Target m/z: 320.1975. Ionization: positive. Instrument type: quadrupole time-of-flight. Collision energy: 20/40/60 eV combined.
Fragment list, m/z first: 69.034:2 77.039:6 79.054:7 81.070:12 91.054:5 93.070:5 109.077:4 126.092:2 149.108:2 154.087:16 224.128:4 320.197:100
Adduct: [M+H]+
Candidate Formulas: C17H25N3O3 (+2.0 ppm), C15H27F2N3S (+2.7 ppm), C10H22FN9O2 (+6.8 ppm), C12H23F2N7O (-9.4 ppm), C15H24F3N3O (+9.6 ppm); 16 CHNOPSFCl formulas within 10 ppm
Formula: C17H25N3O3
Rdbe: 7
Name: 2-[(2S,3S)-2-(1,5-dimethyl-1H-pyrazol-4-yl)oxolane-3-carbonyl]-6-oxa-2-azaspiro[3.5]nonane
Smiles: Cc1c(C2OCCC2C(=O)N2CC3(CCCOC3)C2)cnn1C
